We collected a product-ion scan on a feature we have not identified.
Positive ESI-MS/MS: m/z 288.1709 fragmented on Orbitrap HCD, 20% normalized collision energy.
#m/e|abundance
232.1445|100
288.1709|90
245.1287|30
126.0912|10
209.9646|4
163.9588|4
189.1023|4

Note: [M+H]+ assumed; M = 288.1709 - 1.0073 = 287.1636 Da.
Filtering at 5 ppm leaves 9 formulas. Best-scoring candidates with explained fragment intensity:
C8H23ClFN7O -0.1 ppm, 20%
C7H23FN7O2P +0.5 ppm, 88%
C16H21N3O2 +0.9 ppm, 95%
C11H22ClN7 +3.8 ppm, 66%
Most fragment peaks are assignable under C16H21N3O2, so it is kept (+0.9 ppm, RDBE 8).
Peak-by-peak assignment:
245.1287 C14H17N2O2+, loss of C2H5N
232.1445 C13H18N3O+, loss of C3H4O
189.1023 C11H13N2O+, loss of C5H9NO
126.0912 C7H12NO+, loss of C9H10N2O
Structural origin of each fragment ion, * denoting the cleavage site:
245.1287 *CC(=O)N1CCN(CCOc2ccccc2*)CC1
232.1445 *N1CCN(CCOc2ccccc2C#N)CC1
126.0912 *CCN(CC*)C(=O)CC
Hence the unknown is CCC(=O)N1CCN(CCOc2ccccc2C#N)CC1, corresponding to C16H21N3O2.
